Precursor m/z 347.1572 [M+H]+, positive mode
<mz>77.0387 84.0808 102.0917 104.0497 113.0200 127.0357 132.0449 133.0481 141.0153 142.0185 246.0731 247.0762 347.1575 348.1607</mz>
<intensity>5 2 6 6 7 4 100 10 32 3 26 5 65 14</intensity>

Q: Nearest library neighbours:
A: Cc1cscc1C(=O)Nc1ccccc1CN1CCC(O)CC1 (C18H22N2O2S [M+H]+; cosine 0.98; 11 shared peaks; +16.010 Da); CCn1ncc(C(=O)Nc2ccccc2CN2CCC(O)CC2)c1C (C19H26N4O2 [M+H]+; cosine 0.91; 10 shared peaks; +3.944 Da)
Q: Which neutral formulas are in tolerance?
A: C19H20F2N2O2 (+1.8 ppm), C8H24Cl2N10O (-3.6 ppm), C15H27N2O3PS (+5.6 ppm), C12H26O11 (+7.0 ppm); 67 CHNOPSFCl formulas within 10 ppm
Q: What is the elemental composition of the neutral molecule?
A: C19H20F2N2O2
Q: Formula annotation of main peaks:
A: 246.0731 C14H10F2NO+, 141.0153 C7H3F2O+, 132.0449 C8H6NO+, 113.0200 C6H3F2+, 104.0497 C7H6N+, 102.0917 C5H12NO+, 77.0387 C6H5+
Q: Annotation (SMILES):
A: O=C(Nc1ccccc1CN1CCC(O)CC1)c1cc(F)ccc1F
Q: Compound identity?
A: 2,5-difluoro-N-{2-[(4-hydroxypiperidin-1-yl)methyl]phenyl}benzamide
Q: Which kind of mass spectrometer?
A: Bruker timsTOF Pro 2
Q: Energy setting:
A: stepped 20/40/60 eV
Q: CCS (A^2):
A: 178.6
